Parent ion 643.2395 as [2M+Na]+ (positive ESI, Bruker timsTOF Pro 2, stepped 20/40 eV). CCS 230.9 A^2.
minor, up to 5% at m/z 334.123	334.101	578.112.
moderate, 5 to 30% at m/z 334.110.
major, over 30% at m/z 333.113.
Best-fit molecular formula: C14H16F2N4O2
Fragmentation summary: 333.113 C14H16F2N4NaO2+
